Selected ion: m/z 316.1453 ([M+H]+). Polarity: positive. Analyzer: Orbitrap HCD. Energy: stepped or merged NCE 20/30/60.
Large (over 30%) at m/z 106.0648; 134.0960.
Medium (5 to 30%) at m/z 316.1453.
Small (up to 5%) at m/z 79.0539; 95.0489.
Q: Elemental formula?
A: C17H18FN3O2
Q: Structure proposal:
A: CCN(CC(=O)Nc1ccc(F)c(C(N)=O)c1)c1ccccc1
